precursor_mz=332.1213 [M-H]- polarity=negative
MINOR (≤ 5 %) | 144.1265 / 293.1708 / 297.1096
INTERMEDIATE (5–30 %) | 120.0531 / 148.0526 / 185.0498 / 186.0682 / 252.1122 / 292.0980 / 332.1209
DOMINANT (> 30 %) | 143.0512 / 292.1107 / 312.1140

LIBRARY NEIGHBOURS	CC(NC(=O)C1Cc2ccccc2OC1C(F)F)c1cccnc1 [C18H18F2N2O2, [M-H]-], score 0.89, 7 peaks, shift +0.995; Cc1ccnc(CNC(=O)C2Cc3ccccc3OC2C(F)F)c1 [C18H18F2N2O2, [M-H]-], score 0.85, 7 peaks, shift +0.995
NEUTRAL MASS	333.1289
CANDIDATE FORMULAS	C17H17F2N3O2 (-0.9 ppm), C9H21F2N5O4S (+1.0 ppm), C19H21ClFNO (-3.0 ppm), C9H24N3O8P (-4.6 ppm), C11H24FNO7S (+8.5 ppm); 56 CHNOPSFCl formulas within 10 ppm
FORMULA	C17H17F2N3O2
FRAGMENTS	312.1140 C17H15FN3O2-, 292.1107 C17H14N3O2-, 252.1122 C15H14N3O-
NEUTRAL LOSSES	FH (hydrogen fluoride) to 312.1140
GROUPS	amide, benzene ring
SMILES	CC(NC(=O)C1Cc2ccccc2OC1C(F)F)c1cnccn1
NAME	(2RS,3RS)-2-(difluoromethyl)-N-[(1S)-1-(pyrazin-2-yl)ethyl]-3,4-dihydro-2H-1-benzopyran-3-carboxamide
INSTRUMENT	Bruker timsTOF Pro 2
COLLISION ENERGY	20 eV
CCS	198.5
